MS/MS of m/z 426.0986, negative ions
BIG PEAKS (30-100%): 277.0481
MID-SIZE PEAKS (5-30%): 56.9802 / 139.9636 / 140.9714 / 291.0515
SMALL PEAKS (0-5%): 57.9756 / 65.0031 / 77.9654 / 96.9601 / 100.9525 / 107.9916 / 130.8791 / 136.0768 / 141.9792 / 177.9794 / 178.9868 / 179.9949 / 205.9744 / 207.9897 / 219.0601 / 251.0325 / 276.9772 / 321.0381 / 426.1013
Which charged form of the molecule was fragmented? [M-H]-
Candidate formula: C18H25N3O3S3
Propose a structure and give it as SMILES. CCC(C)(C)NS(=O)(=O)c1cc(-c2nc(C)c(C(=O)N3CCCC3)s2)cs1
Molecule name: 4-[4-METHYL-5-(PYRROLIDINE-1-CARBONYL)-1,3-THIAZOL-2-YL]-N-(2-METHYLBUTAN-2-YL)THIOPHENE-2-SULFONAMIDE
Which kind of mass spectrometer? Orbitrap ID-X
Energy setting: 60% (normalized)
